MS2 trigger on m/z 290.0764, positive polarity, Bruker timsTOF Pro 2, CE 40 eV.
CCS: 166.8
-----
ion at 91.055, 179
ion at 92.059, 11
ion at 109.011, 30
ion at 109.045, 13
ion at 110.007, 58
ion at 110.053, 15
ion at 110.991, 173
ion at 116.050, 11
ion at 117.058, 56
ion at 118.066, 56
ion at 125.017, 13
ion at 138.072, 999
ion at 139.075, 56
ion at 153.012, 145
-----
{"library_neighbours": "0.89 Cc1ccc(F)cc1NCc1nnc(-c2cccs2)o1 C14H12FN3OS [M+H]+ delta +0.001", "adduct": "[M+H]+", "neutral_mass": "289.0685", "candidate_formulas": "C14H12FN3OS (+2.1 ppm), C10H12FN3O6 (-6.5 ppm), C16H13ClFNO (+7.5 ppm); 44 CHNOPSFCl formulas within 10 ppm", "formula": "C14H12FN3OS", "fragments": "153.012 C6H5N2OS+, 138.072 C8H9FN+, 118.066 C8H8N+", "name": "2-fluoro-6-methyl-N-{[5-(thiophen-2-yl)-1,3,4-oxadiazol-2-yl]methyl}aniline", "smiles": "Cc1cccc(F)c1NCc1nnc(-c2cccs2)o1"}
